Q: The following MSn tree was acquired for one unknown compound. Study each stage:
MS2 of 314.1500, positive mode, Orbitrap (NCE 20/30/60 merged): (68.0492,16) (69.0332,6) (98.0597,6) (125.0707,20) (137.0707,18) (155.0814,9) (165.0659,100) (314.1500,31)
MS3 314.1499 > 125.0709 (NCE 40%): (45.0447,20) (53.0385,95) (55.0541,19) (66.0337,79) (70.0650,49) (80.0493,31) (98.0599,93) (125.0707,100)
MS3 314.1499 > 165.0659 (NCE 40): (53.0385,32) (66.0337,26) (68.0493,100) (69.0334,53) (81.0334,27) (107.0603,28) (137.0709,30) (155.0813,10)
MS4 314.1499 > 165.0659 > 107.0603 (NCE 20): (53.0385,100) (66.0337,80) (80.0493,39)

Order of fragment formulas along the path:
C17H20N3O3+ -(C11H11NO2)-> C6H9N2O+
C17H20N3O3+ -(C9H11NO)-> C8H9N2O2+ -(C2H2O2)-> C6H7N2+
State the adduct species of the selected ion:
[M+H]+
Which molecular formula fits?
C17H19N3O3
Top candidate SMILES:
Cc1ncn(CC(=O)NCC2COc3ccccc32)c(=O)c1C
